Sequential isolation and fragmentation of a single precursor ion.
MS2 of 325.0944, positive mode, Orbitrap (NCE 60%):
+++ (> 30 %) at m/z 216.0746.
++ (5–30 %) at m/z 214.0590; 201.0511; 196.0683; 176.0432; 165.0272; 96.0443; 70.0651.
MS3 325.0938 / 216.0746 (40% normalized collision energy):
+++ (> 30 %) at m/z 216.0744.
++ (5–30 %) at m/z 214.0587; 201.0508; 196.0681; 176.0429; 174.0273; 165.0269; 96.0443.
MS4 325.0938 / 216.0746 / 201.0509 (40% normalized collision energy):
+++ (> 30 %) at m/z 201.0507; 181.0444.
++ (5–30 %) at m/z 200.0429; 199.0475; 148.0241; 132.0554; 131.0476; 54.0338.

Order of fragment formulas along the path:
C11H16F3N4O2S+, minus C2H7NO2S gives C9H9F3N3+, minus CH3 gives C8H6F3N3+
{"adduct": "[M+H]+", "formula": "C11H15F3N4O2S", "smiles": "CN(C1CCN(c2nccc(C(F)(F)F)n2)C1)S(C)(=O)=O"}
